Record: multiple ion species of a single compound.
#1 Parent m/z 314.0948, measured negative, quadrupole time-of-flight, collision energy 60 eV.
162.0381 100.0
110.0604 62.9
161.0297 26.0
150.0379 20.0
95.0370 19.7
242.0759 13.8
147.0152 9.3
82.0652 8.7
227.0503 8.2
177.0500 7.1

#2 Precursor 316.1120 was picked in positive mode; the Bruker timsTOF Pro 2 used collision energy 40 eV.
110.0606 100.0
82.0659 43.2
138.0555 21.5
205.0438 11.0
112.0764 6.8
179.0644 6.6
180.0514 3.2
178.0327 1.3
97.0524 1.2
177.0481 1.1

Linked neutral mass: 315.1021 from 314.0948 as [M-H]-; 315.1047 from 316.1120 as [M+H]+
Formula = C16H17N3O2S
Fragments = from the [M+H]+ precursor, 205.0438 C10H9N2OS+, 138.0555 C7H8NO2+, 112.0764 C6H10NO+, 110.0606 C6H8NO+, 82.0659 C5H8N+
Smiles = CCc1nc(C)c(C(=O)Nc2nc3c(C)cc(C)cc3s2)o1
